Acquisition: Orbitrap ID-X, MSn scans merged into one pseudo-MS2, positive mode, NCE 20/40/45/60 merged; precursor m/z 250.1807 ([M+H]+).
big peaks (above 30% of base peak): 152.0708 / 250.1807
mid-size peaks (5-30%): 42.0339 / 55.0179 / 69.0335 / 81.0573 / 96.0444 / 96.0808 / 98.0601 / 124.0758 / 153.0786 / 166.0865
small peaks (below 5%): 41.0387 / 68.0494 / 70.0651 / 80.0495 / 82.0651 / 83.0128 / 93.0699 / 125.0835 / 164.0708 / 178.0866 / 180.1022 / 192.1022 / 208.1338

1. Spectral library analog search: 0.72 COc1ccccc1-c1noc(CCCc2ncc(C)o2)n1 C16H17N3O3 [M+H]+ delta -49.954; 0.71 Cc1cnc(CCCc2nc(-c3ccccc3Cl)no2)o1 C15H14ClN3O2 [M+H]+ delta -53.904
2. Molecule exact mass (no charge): 249.1729
3. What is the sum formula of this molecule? C15H23NO2
4. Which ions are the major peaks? 166.0865 C9H12NO2+, 153.0786 C8H11NO2+, 152.0708 C8H10NO2+, 124.0758 C7H10NO+, 96.0444 C5H6NO+
